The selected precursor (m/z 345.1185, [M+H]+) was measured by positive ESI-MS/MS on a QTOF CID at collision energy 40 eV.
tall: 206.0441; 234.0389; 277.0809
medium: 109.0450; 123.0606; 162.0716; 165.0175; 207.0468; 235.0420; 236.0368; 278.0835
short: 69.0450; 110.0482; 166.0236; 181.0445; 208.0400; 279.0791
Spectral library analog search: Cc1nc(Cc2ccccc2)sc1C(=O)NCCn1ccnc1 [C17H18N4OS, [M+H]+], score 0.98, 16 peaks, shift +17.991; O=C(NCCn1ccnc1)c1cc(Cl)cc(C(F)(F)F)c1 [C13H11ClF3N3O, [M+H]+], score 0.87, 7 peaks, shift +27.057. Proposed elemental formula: C17H17FN4OS. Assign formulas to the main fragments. 277.0809 C14H14FN2OS+; 234.0389 C12H9FNOS+; 206.0441 C11H9FNS+; 109.0450 C7H6F+. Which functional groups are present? amide, benzene ring, imidazole, thiazole, aryl fluoride. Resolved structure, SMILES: Cc1nc(Cc2ccc(F)cc2)sc1C(=O)NCCn1ccnc1.
